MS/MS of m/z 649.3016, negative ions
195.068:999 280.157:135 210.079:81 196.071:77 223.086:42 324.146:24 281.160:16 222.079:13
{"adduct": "[2M-H]-", "neutral_mass": "325.1539", "formula": "C17H19N5O2", "fragments": "280.157 C16H18N5-; 210.079 C11H8N5-; 195.068 C11H7N4-", "smiles": "c1(NC(C(=O)O)C(C)CC)cc(-c2ccccc2)nc2ncnn12", "instrument": "Bruker timsTOF Pro 2", "collision_energy": "60 eV", "ccs": "250.5"}
